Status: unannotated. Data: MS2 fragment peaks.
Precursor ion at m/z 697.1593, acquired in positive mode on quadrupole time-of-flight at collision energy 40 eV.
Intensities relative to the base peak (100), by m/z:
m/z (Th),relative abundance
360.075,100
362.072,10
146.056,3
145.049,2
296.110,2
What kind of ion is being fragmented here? [2M+Na]+. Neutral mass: 337.0845. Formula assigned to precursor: C26H30N10NaO8S2+. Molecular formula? C13H15N5O4S. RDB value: 9. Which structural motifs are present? nitro, sulfonamide, benzene ring. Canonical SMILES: Cc1cc([N+](=O)[O-])c(S(=O)(=O)N2CCCn3ncnc32)cc1C.
